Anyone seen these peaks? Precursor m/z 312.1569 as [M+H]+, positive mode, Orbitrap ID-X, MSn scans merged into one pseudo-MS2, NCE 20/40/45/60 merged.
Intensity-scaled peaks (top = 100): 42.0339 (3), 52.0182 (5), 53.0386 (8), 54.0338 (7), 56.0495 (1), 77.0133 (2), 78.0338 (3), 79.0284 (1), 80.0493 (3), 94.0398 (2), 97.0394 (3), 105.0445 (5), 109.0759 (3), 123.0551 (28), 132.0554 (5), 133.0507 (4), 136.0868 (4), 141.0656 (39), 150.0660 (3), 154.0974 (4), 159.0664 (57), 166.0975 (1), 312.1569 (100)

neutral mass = 311.1495
formula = C15H17N7O
smiles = Cc1cc(C(=O)N(C)C2CN(c3nccnc3C#N)C2)nn1C
